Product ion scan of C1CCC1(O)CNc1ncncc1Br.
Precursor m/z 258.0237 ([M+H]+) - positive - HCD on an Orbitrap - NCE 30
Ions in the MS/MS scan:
240.0131 100 C9H11BrN3+, 173.9662 82 C4H5BrN3+, 160.0869 47 C9H10N3+, 258.0236 34 C9H13BrN3O+, 67.0542 11 C5H7+, 213.0024 9, 107.0603 9, 161.0947 6 C9H11N3+, 222.9867 6 C9H8BrN2+, 134.0838 6, 133.0760 4, 185.9659 2 C5H5BrN3+
